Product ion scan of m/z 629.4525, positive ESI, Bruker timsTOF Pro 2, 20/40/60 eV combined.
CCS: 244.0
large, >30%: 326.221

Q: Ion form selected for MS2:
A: [2M+Na]+
Q: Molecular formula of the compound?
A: C18H29N3O
